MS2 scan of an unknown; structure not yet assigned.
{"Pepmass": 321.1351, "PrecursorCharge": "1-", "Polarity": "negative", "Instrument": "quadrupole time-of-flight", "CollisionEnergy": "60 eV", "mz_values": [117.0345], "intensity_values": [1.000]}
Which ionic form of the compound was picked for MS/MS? [M-H]-
Exact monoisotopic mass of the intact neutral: 322.1430
Formula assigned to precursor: C18H17N4O2-
Can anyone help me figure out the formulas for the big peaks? 117.0345 C8H5O-
Propose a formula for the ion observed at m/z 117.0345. C8H5O-
Interpret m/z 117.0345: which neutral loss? C10H12N4O
Proposed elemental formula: C18H18N4O2
Rings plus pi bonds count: 12
Q: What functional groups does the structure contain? amide; benzene ring; furan
Give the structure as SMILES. O=C(NCc1nnc(C2CC2)n1C1CC1)c1coc2ccccc12
Name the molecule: N-[(4,5-dicyclopropyl-4H-1,2,4-triazol-3-yl)methyl]-1-benzofuran-3-carboxamide
